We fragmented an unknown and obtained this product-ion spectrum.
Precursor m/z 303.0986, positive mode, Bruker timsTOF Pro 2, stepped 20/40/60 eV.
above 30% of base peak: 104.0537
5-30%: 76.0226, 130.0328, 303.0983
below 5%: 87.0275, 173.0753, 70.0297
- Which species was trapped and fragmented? [M+H]+
- Anyone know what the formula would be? C13H16F2N2O2S
- Identify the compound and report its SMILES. O=C(NCCOc1ccc(F)cc1F)N1CCSCC1
